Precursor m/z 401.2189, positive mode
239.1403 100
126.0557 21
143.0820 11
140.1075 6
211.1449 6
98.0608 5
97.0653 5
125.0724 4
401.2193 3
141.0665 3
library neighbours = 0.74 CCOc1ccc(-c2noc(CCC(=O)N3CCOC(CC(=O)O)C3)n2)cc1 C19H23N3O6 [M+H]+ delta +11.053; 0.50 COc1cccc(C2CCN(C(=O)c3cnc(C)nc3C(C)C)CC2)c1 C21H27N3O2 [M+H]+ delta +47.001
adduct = [M+H]+
neutral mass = 400.2111
formula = C21H28N4O4
fragments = 143.0820 C6H11N2O2+, 140.1075 C8H14NO+, 126.0557 C6H8NO2+
groups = amide; lactam; benzene ring; piperazine
smiles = c1(OCC)ccc(-c2noc(CCC(=O)N3CCNC(=O)C3CC(C)C)n2)cc1
instrument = Bruker timsTOF Pro 2
collision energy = 20/40/60 eV combined
ccs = 207.3
